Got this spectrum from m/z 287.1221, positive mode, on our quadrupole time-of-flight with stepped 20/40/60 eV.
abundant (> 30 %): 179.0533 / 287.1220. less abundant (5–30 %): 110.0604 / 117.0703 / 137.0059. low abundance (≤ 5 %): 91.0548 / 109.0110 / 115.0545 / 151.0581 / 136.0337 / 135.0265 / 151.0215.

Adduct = [M+H]+
Neutral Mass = 286.1140
Fragments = 179.0533 C10H11OS+; 137.0059 C7H5OS+; 109.0110 C6H5S+
Formula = C16H18N2OS
Rdbe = 9
Smiles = Cc1cnccc1NC(=O)c1cc2c(s1)CCC(C)C2
